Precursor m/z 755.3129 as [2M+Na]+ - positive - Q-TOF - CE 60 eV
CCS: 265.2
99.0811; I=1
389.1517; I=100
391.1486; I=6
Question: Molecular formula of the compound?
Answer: C18H26N2O4S
Question: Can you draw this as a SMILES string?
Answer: CC(NC(=O)c1ccc(C(=O)NC(C)C2CCCO2)s1)C1CCCO1
